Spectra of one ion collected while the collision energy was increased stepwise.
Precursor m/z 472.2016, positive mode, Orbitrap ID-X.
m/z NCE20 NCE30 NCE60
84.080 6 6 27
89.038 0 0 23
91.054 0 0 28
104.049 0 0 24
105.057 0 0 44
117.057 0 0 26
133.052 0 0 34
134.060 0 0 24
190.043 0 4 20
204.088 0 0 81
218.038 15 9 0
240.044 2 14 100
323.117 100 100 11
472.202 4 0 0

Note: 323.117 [C14H19N4O3S+] is the top peak at low CE, replaced by 240.044 [C9H10N3O3S+] once the energy is high.
- How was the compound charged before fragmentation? [M+H]+
- Main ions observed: 323.117 C14H19N4O3S+, 240.044 C9H10N3O3S+, 134.060 C8H8NO+, 117.057 C8H7N+, 105.057 C7H7N+, 104.049 C7H6N+, 91.054 C7H7+, 89.038 C7H5+
- Molecular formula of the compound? C23H29N5O4S
- SMILES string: CCc1ccccc1NC(=O)C1CCCCN1S(=O)(=O)c1ccc2c(c1)nnn2CCOC
